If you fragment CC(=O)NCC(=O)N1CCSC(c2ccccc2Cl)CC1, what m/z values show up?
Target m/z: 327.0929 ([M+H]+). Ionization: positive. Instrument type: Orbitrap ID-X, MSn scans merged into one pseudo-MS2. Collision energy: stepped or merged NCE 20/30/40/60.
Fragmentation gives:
tall (over 30%):
61.011 [C2H5S+],90.037 [C3H8NS+],115.054 [C9H7+],116.062 [C9H8+],151.031 [C9H8Cl+],228.061 [C11H15ClNS+]
medium (5 to 30%):
44.049 [C2H6N+],72.044 [C3H6NO+],89.038 [C7H5+],100.039 [C4H6NO2+],285.082 [C13H18ClN2OS+],327.092 [C15H20ClN2O2S+]
